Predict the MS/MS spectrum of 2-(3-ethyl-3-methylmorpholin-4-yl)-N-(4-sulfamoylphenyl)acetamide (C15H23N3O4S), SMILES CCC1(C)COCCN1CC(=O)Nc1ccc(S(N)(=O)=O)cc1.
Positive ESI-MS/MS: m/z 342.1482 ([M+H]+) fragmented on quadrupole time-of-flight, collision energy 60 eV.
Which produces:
strong (>30%): 185.0383 144.0685 [C9H8N2+] 112.0758 [C6H10NO+] 105.0574 [C7H7N+] 72.0447 [C3H6NO+] 69.0703 [C5H9+]
medium (5-30%): 158.0839 [C10H10N2+] 141.1025 [C7H13N2O+] 130.0643 98.0970 [C6H12N+] 86.0599 [C4H8NO+] 74.0602 [C3H8NO+]
